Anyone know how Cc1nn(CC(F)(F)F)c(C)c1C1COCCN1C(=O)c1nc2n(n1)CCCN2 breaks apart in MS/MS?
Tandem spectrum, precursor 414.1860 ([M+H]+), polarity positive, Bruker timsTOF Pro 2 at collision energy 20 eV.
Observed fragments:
idx|Mass|RelativeIntensity|label
1|151.0620|2|
2|194.1045|100|
3|236.1150|32|C10H14N5O2+
4|414.1866|37|C17H23F3N7O2+
